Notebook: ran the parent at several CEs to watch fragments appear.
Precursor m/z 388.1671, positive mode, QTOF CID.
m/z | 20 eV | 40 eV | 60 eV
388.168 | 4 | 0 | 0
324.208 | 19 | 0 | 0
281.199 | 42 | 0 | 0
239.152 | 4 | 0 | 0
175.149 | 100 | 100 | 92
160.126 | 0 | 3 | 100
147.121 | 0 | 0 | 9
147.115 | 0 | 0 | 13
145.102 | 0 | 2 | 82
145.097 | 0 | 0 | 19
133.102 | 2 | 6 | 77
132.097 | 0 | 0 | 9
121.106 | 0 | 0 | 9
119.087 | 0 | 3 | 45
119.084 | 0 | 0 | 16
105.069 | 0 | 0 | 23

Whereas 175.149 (C13H19+) is the most intense fragment under gentle conditions, 160.126 (C12H16+) prevails under harsh ones.
adduct: [M+Na]+
fragments: 175.149 C13H19+; 160.126 C12H16+; 145.102 C11H13+; 119.087 C9H11+; 105.069 C8H9+
formula: C18H27N3O3S
smiles: CCCn1c(O)nnc1S(=O)(=O)Cc1c(C)cc(C(C)(C)C)cc1C
name: 5-[(4-tert-butyl-2,6-dimethylphenyl)methanesulfonyl]-4-propyl-4H-1,2,4-triazol-3-ol
